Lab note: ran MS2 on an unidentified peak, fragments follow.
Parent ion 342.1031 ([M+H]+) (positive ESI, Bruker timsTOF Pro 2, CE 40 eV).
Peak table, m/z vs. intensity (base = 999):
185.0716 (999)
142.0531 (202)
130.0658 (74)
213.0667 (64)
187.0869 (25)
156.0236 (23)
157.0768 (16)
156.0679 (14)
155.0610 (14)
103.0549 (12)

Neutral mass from [M+H]+: 342.1031 - 1.0073 = 341.0958 Da.
formula_candidates=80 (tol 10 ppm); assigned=C16H15N5O2S; error=+3.5 ppm; rdbe=12
Product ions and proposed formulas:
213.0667 C12H9N2O2+, loss of C4H7N3S
185.0716 C11H9N2O+, loss of C5H7N3OS
142.0531 C9H6N2+, loss of C7H10N3O2S
It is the C16H15N5O2S compound drawn as c1(C)cccc(-n2ccc(=O)c(C(=O)Nc3nnc(CC)s3)n2)c1.
